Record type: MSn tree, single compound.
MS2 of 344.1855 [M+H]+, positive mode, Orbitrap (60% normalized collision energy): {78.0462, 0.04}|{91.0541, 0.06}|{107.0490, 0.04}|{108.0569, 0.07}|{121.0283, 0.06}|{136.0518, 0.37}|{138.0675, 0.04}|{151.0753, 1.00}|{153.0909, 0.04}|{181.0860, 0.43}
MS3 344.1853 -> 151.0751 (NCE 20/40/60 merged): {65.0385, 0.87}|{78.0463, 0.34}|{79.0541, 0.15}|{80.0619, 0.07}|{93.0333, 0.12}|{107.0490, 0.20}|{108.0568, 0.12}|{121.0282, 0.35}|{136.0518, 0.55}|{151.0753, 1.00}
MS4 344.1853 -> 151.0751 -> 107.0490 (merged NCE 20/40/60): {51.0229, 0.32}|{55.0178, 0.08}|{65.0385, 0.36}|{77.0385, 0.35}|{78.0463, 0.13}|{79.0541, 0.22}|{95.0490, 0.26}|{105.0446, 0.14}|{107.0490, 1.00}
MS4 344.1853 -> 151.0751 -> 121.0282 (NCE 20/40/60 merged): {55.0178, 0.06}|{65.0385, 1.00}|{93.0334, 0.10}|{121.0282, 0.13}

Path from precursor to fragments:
C20H26NO4+ -(C11H15NO2)-> C9H11O2+ -(C2H4O)-> C7H7O+
C20H26NO4+ -(C11H15NO2)-> C9H11O2+ -(C2H6)-> C7H5O2+
Formula: C20H25NO4
Smiles: COc1cc(OC)c(OC)cc1CNCC1OCCc2ccccc21
